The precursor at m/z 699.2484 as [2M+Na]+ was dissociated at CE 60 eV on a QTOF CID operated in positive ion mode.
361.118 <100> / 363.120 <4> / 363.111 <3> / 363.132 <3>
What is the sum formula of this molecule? C16H22N2O4S. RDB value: 7.
